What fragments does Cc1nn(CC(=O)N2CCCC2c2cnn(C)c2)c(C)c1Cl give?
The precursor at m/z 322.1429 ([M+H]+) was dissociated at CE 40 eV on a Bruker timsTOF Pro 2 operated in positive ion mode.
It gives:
143.037:100 135.092:53 95.061:15 94.065:15 133.077:10 108.081:8 120.069:5 77.039:5 93.058:4 116.026:3 80.050:3
Ion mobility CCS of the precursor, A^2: 174.1
